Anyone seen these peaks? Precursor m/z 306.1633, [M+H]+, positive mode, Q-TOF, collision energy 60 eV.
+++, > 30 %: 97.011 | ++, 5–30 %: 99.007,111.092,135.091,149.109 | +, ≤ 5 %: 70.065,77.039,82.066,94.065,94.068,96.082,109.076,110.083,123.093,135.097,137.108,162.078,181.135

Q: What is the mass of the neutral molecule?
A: 305.1562
Q: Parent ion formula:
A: C16H24N3OS+
Q: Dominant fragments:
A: 149.109 C9H13N2+; 137.108 C8H13N2+; 135.091 C8H11N2+; 111.092 C6H11N2+; 97.011 C5H5S+
Q: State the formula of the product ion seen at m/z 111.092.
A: C6H11N2+
Q: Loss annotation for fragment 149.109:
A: C7H11NOS
Q: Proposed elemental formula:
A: C16H23N3OS
Q: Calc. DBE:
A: 7
Q: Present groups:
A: secondary amine; thiophene; pyrazole
Q: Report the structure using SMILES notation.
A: Cc1nn(C)c(C)c1C1OCCC1CNCc1ccsc1
